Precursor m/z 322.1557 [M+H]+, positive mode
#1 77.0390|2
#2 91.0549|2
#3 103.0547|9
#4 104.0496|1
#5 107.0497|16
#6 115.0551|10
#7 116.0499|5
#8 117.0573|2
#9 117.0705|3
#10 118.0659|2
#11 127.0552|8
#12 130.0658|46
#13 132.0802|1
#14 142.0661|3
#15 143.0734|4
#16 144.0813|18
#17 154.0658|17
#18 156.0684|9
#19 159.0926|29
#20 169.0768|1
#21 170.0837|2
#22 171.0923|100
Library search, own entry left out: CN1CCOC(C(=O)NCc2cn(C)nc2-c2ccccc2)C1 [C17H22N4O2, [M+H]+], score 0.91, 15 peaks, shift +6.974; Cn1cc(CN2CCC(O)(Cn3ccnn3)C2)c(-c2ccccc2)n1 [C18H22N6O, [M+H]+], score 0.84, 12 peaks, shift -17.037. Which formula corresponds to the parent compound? C19H19N3O2. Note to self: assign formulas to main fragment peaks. 171.0923 C11H11N2+; 159.0926 C10H11N2+; 156.0684 C10H8N2+; 154.0658 C11H8N+; 130.0658 C9H8N+; 116.0499 C8H6N+; 107.0497 C7H7O+; 103.0547 C8H7+. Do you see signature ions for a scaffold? 77.0390 = phenyl. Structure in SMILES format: Cn1cc(CNC(=O)Cc2cccc(O)c2)c(-c2ccccc2)n1. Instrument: Bruker timsTOF Pro 2. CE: 40 eV. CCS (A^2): 175.2.
